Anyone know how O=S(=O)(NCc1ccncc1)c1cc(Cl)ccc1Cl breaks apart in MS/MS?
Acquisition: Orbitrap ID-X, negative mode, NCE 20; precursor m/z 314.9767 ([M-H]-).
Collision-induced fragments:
m/z | I
64.970 | 15
144.961 | 3
169.007 | 2
175.957 | 4
208.923 | 5
251.015 | 2
314.977 | 100
